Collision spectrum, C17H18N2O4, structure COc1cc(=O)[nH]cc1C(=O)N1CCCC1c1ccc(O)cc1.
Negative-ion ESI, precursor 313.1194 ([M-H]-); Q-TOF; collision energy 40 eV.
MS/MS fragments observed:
94.0304 66 C5H4NO-
109.0172 75 C5H3NO2-
124.0404 100 C6H6NO2-
136.0036 77 C6H2NO3-
152.0222 53 C6H4N2O3-
153.0302 36 C6H5N2O3-
165.0305 32 C7H5N2O3-
179.0466 75 C8H7N2O3-
